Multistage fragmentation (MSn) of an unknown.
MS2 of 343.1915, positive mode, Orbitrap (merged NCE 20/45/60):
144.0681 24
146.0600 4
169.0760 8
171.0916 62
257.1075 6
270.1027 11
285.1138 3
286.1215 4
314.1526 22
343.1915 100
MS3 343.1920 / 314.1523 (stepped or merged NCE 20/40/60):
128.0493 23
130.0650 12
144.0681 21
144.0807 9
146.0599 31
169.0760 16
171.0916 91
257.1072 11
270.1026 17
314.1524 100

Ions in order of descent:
C22H23N4+, minus C2H5 gives C20H18N4+
ADDUCT	[M+H]+
FORMULA	C22H22N4
SMILES	CCn1c(=NN=c2ccc3ccccc3n2CC)ccc2ccccc21
